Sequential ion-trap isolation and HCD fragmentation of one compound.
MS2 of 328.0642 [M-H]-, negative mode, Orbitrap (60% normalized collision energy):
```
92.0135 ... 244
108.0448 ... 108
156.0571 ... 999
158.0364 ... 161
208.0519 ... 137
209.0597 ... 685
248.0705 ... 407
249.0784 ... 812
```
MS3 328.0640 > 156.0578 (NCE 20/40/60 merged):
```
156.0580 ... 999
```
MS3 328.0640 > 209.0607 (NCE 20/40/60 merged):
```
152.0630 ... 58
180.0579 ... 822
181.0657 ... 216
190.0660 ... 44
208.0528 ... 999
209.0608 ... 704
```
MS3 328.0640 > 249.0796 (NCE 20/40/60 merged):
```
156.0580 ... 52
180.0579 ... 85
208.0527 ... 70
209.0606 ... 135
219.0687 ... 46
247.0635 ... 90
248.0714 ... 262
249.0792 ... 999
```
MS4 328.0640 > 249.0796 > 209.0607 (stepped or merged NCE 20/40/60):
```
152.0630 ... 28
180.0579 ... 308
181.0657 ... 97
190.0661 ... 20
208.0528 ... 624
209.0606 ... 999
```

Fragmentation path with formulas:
C17H14NO4S- -(C6H6NO3S)-> C11H8O-
Determine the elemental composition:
C17H15NO4S
Report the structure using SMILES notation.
COc1ccc2cc(S(=O)(=O)Nc3cccc(O)c3)ccc2c1
